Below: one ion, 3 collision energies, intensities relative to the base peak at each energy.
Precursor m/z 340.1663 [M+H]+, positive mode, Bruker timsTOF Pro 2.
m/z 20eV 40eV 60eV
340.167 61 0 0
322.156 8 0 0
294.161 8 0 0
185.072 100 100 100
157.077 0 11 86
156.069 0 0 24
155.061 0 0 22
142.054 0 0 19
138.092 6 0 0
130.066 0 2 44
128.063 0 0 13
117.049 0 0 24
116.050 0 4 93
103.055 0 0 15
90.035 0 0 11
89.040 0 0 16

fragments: 185.072 C11H9N2O+; 157.077 C10H9N2+; 156.069 C10H8N2+; 155.061 C10H7N2+; 142.054 C9H6N2+; 130.066 C9H8N+; 116.050 C8H6N+; 103.055 C8H7+
formula: C19H21N3O3
smiles: Cc1ccn(-c2ccc(C(=O)N3CC4CCC3C(C(=O)O)C4)cc2)n1
name: 2-[4-(3-methyl-1H-pyrazol-1-yl)benzoyl]-2-azabicyclo[2.2.2]octane-6-carboxylic acid
